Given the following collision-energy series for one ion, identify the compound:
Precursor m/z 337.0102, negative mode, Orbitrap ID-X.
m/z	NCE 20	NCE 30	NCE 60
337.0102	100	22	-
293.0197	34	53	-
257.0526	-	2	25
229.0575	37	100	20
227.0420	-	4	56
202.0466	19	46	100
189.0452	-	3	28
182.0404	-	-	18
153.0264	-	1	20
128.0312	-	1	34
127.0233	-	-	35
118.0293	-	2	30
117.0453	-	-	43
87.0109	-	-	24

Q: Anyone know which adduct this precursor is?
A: [M-H]-
Q: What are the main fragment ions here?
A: 293.0197 C13H7F2N2O2S-; 128.0312 C6H4F2N-
Q: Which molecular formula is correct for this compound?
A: C14H8F2N2O4S
Q: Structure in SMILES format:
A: C(#N)c1ccccc1S(=O)(=O)Nc1cc(F)c(F)cc1C(=O)O
